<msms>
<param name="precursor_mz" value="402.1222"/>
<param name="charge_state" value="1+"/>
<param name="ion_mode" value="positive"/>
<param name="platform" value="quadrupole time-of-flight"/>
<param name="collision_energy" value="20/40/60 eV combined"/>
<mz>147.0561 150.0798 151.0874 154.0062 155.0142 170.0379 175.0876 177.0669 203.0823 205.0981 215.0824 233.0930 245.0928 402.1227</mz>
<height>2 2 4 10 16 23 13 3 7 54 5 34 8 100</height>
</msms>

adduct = [M+H]+
candidate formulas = C20H20ClN3O4 (+1.7 ppm), C14H21F2NO10 (+3.9 ppm), C10H21ClF5N7S (-9.6 ppm); 160 CHNOPSFCl formulas within 10 ppm
formula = C20H20ClN3O4
rdbe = 12
smiles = COc1ccc(Cl)cc1N1CC(C(=O)Nc2cnc3c(c2)COCC3)CC1=O
